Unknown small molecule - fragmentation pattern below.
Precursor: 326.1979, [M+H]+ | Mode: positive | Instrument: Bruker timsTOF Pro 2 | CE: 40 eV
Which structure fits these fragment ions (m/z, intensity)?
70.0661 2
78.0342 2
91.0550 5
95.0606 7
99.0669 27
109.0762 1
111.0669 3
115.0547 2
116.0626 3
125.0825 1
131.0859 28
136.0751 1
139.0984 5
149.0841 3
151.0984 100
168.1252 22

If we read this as [M+H]+, the neutral should be 326.1979 - 1.0073 = 325.1906 Da.
22 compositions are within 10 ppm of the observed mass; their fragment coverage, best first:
C18H23N5O +1.1 ppm, 100%
C15H24FN5O2 -2.4 ppm, 100%
C16H28N3O2P -4.0 ppm, 100%
Tied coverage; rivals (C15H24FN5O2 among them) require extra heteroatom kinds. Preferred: C18H23N5O, +1.1 ppm, RDBE 10.
Which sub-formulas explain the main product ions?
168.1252 C7H14N5+, loss of C11H10O
151.0984 C7H11N4+, loss of C11H13NO
131.0859 C10H11+, loss of C8H13N5O
99.0669 C3H7N4+, loss of C15H17NO
91.0550 C7H7+, loss of C11H17N5O; benzyl/tropylium
Fragment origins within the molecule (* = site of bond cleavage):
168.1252 *N1CCCC1c1nc(N)n(C)n1
131.0859 *Cc1cccc(C2CC2)c1
99.0669 *c1nc(N)n(C)n1
91.0550 *Cc1cccc(*)c1
Solution: 1-[2-(5-amino-1-methyl-1H-1,2,4-triazol-3-yl)pyrrolidin-1-yl]-2-(3-cyclopropylphenyl)ethan-1-one (C18H23N5O), SMILES Cn1nc(C2CCCN2C(=O)Cc2cccc(C3CC3)c2)nc1N.
